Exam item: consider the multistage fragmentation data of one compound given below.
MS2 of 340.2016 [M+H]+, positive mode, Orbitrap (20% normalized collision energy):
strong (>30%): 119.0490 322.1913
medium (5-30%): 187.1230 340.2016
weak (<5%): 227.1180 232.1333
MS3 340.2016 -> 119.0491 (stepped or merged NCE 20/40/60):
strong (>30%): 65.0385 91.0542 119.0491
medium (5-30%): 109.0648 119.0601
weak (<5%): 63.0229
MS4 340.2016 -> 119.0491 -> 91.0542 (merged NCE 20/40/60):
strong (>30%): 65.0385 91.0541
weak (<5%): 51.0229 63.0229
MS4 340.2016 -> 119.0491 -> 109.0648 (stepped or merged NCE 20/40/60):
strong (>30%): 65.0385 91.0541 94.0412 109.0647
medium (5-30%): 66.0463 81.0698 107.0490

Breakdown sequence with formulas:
C20H26N3O2+ -(C12H19N3O)-> C8H7O+ -(CO)-> C7H7+
Neutral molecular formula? C20H25N3O2
Chemical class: Benzene and substituted derivatives / Anilides
SMILES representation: Cc1ccc(C(=O)NCCCCCC(=O)Nc2ccccc2N)cc1
